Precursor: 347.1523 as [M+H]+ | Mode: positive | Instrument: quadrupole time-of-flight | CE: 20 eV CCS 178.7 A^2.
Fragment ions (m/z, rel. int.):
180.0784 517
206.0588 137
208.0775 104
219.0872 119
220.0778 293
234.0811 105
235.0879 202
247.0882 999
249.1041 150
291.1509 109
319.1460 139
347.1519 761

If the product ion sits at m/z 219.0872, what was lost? C7H9FO
From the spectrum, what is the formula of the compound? C17H19FN4O3
Functional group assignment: amide, benzene ring, aryl fluoride
Top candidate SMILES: C1OCC1(C)Cn1cc(C(=O)N2CC(C)Oc3c(F)cccc32)nn1
